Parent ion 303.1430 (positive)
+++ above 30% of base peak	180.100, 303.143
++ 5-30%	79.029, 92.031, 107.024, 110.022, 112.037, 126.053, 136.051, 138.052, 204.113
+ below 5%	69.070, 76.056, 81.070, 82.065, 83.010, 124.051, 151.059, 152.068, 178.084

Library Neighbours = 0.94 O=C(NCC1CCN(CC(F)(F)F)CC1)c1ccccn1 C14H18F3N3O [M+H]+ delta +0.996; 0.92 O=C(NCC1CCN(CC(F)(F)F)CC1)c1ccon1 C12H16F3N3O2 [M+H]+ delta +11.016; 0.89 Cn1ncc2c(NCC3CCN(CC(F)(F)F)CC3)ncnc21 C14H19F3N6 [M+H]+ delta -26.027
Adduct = [M+H]+
Candidate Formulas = C8H23FN6OS2 (-0.5 ppm), C13H17F3N4O (+0.9 ppm), C16H16F2N4 (+4.7 ppm), C9H24FN4O2PS (+5.2 ppm), C12H21F3O5 (+5.3 ppm); 34 CHNOPSFCl formulas within 10 ppm
Formula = C13H17F3N4O
Fragments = 180.100 C8H13F3N+, 126.053 C4H7F3N+, 112.037 C3H5F3N+, 107.024 C5H3N2O+, 79.029 C4H3N2+
Smiles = C(N1CCC(CNC(=O)c2cnccn2)CC1)C(F)(F)F
Name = N-{[1-(2,2,2-trifluoroethyl)piperidin-4-yl]methyl}pyrazine-2-carboxamide
Instrument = Bruker timsTOF Pro 2
Collision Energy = stepped 20/40/60 eV
Ccs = 161.7
